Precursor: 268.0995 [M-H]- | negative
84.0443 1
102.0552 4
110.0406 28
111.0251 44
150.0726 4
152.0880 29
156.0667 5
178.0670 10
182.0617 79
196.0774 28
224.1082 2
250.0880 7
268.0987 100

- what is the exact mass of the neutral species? 269.1063
- Identify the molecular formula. C13H16FNO4
- Proposed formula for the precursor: C13H15FNO4-
- Which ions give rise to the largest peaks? 196.0774 C10H11FNO2-, 182.0617 C9H9FNO2-, 178.0670 C10H9FNO-, 152.0880 C9H11FN-, 111.0251 C6H4FO-
- Identify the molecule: 4-[2-(4-fluorophenoxy)propanamido]butanoic acid
- Identify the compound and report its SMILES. CC(Oc1ccc(F)cc1)C(=O)NCCCC(=O)O
- MS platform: Bruker timsTOF Pro 2
- Collision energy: 20 eV
- CCS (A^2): 161.4
